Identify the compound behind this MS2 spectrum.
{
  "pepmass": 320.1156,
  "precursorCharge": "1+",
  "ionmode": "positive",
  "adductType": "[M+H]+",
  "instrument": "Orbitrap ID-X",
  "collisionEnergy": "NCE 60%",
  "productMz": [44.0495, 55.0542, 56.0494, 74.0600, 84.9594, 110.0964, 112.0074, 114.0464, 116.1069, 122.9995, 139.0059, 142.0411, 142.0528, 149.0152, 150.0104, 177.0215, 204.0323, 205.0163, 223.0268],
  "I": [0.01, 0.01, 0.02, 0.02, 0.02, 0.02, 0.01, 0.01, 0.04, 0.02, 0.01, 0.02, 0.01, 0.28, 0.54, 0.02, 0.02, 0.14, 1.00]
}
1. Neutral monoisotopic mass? 319.1088
2. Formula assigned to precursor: C16H19ClN3O2+
3. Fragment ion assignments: 205.0163 C10H6ClN2O+, 116.1069 C6H14NO+
4. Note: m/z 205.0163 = C10H6ClN2O+
5. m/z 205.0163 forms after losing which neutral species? C6H13NO
6. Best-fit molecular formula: C16H18ClN3O2
7. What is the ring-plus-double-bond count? 9
8. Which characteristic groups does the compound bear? amide; benzene ring; pyrazole; aryl chloride
9. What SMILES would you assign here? CC1COCCN(C(=O)c2cc(-c3ccccc3Cl)n[nH]2)C1
